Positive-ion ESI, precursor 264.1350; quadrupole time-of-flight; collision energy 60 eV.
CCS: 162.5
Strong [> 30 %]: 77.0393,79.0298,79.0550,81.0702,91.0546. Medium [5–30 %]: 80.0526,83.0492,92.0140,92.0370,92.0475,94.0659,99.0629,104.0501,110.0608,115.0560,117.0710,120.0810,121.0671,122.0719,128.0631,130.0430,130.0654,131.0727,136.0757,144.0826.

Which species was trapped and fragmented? [M+H]+
Proposed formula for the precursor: C13H18N3O3+
Formula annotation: C13H17N3O3
RDB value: 7
Detected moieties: carboxylic acid, morpholine
Structure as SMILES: O=C(O)c1ccc(N2CCOC3(CCCC3)C2)nn1
